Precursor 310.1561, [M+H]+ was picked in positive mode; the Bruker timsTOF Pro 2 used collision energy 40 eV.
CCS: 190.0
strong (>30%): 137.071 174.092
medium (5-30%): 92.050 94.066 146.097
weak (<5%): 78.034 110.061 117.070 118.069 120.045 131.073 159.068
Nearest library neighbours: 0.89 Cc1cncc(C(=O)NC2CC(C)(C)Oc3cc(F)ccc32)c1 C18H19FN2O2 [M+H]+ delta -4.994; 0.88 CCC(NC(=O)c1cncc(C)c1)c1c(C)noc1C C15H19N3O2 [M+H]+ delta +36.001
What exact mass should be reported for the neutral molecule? 309.1477
Molecular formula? C18H19N3O2
Report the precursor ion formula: C18H20N3O2+
Can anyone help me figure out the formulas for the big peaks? 174.092 C11H12NO+; 137.071 C7H9N2O+; 94.066 C6H8N+
Please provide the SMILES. c1(C)ccc(C(=O)NC(C)c2ccc3c(c2)CC(=O)N3C)cn1
